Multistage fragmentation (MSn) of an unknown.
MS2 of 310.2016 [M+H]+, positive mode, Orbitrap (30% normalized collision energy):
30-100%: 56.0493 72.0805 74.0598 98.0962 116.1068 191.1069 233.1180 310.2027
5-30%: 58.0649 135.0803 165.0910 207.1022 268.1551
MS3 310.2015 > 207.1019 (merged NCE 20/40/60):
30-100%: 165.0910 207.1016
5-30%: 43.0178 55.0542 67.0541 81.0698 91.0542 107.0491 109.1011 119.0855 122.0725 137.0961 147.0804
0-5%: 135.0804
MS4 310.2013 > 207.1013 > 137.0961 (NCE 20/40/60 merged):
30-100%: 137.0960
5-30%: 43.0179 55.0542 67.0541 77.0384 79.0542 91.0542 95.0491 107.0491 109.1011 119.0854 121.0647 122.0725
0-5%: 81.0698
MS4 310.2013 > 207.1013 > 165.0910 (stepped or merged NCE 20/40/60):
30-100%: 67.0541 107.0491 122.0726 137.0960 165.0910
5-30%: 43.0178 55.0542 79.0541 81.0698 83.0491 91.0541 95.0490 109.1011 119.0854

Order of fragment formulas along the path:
C17H28NO4+ -(C5H13NO)-> C12H15O3+ -(C3H2O2)-> C9H13O+
C17H28NO4+ -(C5H13NO)-> C12H15O3+ -(C2H2O)-> C10H13O2+
formula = C17H27NO4
name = Metipranolol
smiles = C(C)(C)NCC(O)COc1cc(C)c(OC(C)=O)c(C)c1C
